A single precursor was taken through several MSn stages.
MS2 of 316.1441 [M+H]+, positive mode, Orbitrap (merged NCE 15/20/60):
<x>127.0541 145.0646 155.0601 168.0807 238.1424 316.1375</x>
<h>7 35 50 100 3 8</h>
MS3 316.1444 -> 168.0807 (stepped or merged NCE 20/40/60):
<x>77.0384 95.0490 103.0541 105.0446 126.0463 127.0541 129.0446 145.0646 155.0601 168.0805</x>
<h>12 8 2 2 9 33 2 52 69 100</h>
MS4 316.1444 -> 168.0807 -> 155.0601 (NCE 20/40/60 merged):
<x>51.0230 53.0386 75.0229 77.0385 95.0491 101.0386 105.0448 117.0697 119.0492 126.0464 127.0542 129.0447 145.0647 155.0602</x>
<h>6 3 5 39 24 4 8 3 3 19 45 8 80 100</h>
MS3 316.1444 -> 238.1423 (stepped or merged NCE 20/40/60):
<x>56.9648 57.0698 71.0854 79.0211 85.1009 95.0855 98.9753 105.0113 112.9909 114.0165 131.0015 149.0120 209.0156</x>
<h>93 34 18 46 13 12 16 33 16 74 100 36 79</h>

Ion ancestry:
C20H18N3O+ -(C8H8N2O)-> C12H10N+
- Which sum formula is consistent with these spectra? C20H17N3O
- Annotated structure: CC(=Nn1c(C)cc(C)c(C#N)c1=O)c1ccc2ccccc2c1
